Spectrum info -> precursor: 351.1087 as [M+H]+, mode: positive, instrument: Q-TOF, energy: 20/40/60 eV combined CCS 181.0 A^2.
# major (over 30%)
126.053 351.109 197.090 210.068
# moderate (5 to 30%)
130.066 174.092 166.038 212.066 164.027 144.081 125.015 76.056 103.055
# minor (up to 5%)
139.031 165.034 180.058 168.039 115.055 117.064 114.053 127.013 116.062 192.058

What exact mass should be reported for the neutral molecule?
350.1009
Give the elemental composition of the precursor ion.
C15H19ClF3N2O2+
Give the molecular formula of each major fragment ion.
210.068 C11H13ClNO+; 174.092 C11H12NO+; 164.027 C9H7ClN+; 130.066 C9H8N+; 126.053 C4H7F3N+
Formula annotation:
C15H18ClF3N2O2
Structure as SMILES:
CN(CC(F)(F)F)C(=O)CN1CCOC(c2ccc(Cl)cc2)C1
